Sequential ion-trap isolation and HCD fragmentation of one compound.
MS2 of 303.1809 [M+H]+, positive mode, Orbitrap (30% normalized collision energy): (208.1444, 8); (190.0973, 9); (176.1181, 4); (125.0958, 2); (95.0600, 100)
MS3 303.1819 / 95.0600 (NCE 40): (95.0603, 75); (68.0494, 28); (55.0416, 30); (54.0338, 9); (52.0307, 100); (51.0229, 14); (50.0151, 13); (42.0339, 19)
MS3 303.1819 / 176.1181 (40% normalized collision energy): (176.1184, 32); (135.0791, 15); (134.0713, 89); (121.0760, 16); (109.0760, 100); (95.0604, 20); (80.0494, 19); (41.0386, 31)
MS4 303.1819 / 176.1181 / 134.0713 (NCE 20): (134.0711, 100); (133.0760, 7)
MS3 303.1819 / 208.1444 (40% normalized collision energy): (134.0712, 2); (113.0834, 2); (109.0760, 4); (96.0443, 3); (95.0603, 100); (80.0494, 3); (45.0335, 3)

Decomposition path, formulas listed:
C16H23N4O2+, minus C11H16N2O2 gives C5H7N2+
C16H23N4O2+, minus C6H9NO2 gives C10H14N3+, minus C3H6 gives C7H8N3+
C16H23N4O2+, minus C5H5NO gives C11H18N3O+
Suggest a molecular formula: C16H22N4O2. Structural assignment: COC1CC(COc2cccnc2)N(Cc2ccnn2C)C1.
